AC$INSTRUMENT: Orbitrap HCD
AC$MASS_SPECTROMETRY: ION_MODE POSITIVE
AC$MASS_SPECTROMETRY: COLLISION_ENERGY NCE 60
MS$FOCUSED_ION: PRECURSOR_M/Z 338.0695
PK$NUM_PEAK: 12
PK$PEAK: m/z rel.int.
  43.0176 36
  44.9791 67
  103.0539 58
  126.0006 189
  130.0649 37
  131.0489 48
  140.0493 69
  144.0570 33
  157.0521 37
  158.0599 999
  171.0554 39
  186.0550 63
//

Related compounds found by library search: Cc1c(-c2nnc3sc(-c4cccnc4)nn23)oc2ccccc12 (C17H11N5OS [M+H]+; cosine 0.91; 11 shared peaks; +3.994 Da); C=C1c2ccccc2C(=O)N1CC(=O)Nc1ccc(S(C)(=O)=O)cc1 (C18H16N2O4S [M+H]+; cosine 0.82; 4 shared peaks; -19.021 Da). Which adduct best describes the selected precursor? [M+H]+. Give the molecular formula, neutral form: C16H11N5O2S. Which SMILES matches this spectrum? Cc1cc(-c2nn3c(-c4oc5ccccc5c4C)nnc3s2)no1. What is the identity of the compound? 3-(3-methyl-1-benzofuran-2-yl)-6-(5-methyl-1,2-oxazol-3-yl)[1,2,4]triazolo[3,4-b][1,3,4]thiadiazole.
